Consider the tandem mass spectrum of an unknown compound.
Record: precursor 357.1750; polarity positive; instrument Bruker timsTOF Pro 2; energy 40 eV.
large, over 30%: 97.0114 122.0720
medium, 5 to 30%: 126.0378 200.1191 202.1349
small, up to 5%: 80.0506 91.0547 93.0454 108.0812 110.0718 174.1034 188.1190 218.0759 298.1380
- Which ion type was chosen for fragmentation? [M+H]+
- neutral_monoisotopic_mass: 356.1671
- m/z 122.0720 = C6H8N3+
- What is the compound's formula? C19H24N4OS
- Identify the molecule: N-[6-(4-methylpyrimidin-2-yl)-6-azaspiro[2.5]octan-1-yl]-N-[(thiophen-3-yl)methyl]acetamide
- Structural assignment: CC(=O)N(Cc1ccsc1)C1CC12CCN(c1nccc(C)n1)CC2
